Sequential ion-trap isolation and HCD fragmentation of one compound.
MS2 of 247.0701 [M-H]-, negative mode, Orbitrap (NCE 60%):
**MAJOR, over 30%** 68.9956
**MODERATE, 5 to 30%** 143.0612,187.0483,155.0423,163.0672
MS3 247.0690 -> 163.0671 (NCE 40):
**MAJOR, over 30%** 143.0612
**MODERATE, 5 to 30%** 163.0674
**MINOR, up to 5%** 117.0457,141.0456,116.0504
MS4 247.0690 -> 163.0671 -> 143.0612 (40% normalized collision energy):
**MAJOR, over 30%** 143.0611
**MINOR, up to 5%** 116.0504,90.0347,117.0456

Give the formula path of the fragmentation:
C10H10F3N2O2- -(CH2F2O2)-> C9H8FN2- -(FH)-> C9H7N2-
Formula	C10H11F3N2O2
Smiles	O=C(O)Cn1nc(C(F)(F)F)c2c1CCCC2
